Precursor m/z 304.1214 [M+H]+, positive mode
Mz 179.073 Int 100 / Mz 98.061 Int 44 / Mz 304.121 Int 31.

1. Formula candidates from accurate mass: C11H15F2N5O3 (-0.6 ppm), C14H14FN5O2 (+3.2 ppm), C9H15ClFN9 (+6.0 ppm), C11H24ClFNO3P (-8.3 ppm); 38 CHNOPSFCl formulas within 10 ppm
2. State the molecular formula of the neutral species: C14H14FN5O2
3. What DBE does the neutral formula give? 10
4. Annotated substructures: amide, lactam, benzene ring, aryl fluoride
5. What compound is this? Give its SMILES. O=C1CCCC(C(=O)Nc2ccc(-c3nc[nH]n3)cc2F)N1
6. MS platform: Bruker timsTOF Pro 2
7. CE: 20 eV
8. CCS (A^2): 178.2
